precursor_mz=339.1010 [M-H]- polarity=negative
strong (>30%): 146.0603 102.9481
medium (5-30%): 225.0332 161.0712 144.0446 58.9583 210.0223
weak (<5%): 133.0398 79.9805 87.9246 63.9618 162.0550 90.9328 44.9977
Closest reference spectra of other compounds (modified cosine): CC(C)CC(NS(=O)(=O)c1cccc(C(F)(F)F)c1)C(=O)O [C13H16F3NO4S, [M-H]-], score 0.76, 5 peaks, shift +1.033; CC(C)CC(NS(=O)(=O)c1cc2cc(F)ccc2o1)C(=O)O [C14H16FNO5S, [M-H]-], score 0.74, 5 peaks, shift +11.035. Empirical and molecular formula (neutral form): C15H20N2O5S. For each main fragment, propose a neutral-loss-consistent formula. 225.0332 C9H9N2O3S-; 210.0223 C9H8NO3S-; 146.0603 C9H8NO-; 144.0446 C9H6NO-; 79.9805 H2NO2S-. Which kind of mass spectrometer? Orbitrap ID-X. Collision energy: NCE 60.
